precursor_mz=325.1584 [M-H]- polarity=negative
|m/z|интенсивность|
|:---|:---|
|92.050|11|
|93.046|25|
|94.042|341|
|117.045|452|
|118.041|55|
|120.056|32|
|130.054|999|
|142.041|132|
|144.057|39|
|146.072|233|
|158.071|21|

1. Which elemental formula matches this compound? C17H19FN6
2. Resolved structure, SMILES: FC1CC(CNCc2cccc3cn[nH]c23)N(c2cccnn2)C1
3. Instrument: Bruker timsTOF Pro 2
4. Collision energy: 60 eV
5. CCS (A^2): 173.8
